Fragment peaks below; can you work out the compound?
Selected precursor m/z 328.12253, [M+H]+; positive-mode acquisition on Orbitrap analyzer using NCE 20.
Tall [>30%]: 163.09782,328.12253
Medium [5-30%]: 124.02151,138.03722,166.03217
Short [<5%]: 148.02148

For [M+H]+ the neutral molecule weighs 328.12253 - 1.0073 = 327.1153.
Entry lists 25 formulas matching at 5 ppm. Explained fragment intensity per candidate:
C16H17N5OS -0.4 ppm, 100%
C8H19ClFN9S -1.3 ppm, 53%
C11H17F4N5S +3.6 ppm, 77%
C15H21NO5S +3.7 ppm, 57%
C13H18FN5O2S -3.9 ppm, 100%
Result: C16H17N5OS (-0.4 ppm, RDBE 11). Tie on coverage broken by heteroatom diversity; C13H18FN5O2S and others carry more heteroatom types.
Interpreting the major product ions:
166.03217 C8H8NOS+, loss of C8H10N4
163.09782 C8H11N4+, loss of C8H7NOS
148.02148 C8H6NS+, loss of C8H12N4O
138.03722 C7H8NS+, loss of C9H10N4O
Putative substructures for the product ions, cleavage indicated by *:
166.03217 *SCC(=O)Nc1ccccc1
163.09782 *c1ccc2nnc(C(C)C)n2n1
The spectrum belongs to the C16H17N5OS compound S(CC(=O)Nc1ccccc1)c1ccc2nnc(C(C)C)n2n1.
